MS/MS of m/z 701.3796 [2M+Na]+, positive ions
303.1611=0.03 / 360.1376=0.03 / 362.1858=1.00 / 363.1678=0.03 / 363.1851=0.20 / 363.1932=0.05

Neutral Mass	339.1947
Formula	C20H25N3O2
Instrument	Bruker timsTOF Pro 2
Collision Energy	60 eV
Ccs	249.8
